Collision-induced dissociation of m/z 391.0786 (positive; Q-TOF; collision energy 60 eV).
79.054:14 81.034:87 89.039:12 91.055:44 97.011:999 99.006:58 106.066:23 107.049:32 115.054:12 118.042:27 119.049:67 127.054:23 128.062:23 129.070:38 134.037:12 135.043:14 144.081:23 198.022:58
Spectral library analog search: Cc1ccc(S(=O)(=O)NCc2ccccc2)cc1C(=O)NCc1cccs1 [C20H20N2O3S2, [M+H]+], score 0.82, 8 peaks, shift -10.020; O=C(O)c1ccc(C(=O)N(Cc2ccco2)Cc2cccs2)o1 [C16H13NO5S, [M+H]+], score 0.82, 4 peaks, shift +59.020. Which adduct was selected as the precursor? [M+H]+. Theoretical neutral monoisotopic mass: 390.0708. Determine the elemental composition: C18H18N2O4S2. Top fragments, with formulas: 198.022 C8H8NO3S+, 119.049 C8H7O+, 97.011 C5H5S+, 91.055 C7H7+, 81.034 C5H5O+. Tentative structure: Cc1ccc(S(=O)(=O)NCc2ccco2)cc1C(=O)NCc1cccs1. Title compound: 5-{[(furan-2-yl)methyl]sulfamoyl}-2-methyl-N-[(thiophen-2-yl)methyl]benzamide.
